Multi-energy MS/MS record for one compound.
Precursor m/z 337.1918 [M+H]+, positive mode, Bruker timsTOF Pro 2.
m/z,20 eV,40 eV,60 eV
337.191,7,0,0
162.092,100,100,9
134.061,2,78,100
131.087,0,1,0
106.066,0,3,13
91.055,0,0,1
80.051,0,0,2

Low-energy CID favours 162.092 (C10H12NO+), whereas high-energy CID favours 134.061 (C8H8NO+).
Which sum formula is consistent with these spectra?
C21H24N2O2
Can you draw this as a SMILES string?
C1(c2ccncc2)OCCCC1NC(=O)C1(Cc2ccccc2)CC1
